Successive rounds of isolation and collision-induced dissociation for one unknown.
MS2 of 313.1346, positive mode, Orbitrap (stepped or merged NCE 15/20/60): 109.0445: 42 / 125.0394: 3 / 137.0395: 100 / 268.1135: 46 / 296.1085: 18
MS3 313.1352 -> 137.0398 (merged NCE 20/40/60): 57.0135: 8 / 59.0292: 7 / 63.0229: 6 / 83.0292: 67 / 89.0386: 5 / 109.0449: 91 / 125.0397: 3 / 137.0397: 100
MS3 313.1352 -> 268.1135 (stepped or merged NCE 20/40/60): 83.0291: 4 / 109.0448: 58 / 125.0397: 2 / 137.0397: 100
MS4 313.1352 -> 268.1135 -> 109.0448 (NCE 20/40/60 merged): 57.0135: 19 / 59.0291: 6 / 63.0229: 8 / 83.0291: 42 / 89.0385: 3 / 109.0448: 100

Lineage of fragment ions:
C18H18FN2O2+ -(C10H12N2O)-> C8H6FO+
C18H18FN2O2+ -(CH3NO)-> C17H15FNO+ -(C10H9NO)-> C7H6F+
- Which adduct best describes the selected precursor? [M+H]+
- From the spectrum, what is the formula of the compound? C18H17FN2O2
- SMILES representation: Cc1cc(F)ccc1C(=O)N1Cc2ccccc2CC1C(N)=O
